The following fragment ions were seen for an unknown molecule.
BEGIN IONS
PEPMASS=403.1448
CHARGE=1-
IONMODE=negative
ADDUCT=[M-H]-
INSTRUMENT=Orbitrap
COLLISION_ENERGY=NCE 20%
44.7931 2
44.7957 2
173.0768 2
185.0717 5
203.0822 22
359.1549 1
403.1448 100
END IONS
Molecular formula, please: C24H21FN2O3
Compound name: ONO-AE3-208
Write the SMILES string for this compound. CC(C(=O)Nc1cc(C#N)ccc1CCCC(=O)O)c1ccc(F)c2ccccc12
